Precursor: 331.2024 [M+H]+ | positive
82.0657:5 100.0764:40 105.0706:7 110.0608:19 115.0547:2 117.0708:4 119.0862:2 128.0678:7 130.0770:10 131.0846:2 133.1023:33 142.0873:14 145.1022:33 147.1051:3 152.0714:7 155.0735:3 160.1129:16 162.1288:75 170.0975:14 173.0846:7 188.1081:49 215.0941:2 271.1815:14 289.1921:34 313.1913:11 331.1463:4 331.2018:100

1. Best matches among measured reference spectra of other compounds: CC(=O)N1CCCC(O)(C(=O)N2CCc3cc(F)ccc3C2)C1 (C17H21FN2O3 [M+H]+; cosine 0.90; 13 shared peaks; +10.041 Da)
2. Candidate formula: C19H26N2O3
3. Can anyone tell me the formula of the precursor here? C19H27N2O3+
4. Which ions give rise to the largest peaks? 289.1921 C17H25N2O2+, 188.1081 C12H14NO+, 162.1288 C11H16N+, 160.1129 C11H14N+, 145.1022 C11H13+, 133.1023 C10H13+, 110.0608 C6H8NO+, 100.0764 C5H10NO+
5. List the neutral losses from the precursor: C2H2O (ketene) to 289.1921
6. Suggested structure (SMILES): CC(=O)N1CCCC(O)(C(=O)N2CCc3c(C)cc(C)cc3C2)C1
7. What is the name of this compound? 1-[3-(5,7-dimethyl-1,2,3,4-tetrahydroisoquinoline-2-carbonyl)-3-hydroxypiperidin-1-yl]ethan-1-one
8. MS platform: Bruker timsTOF Pro 2
9. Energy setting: 20/40/60 eV combined
10. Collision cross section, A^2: 180.7
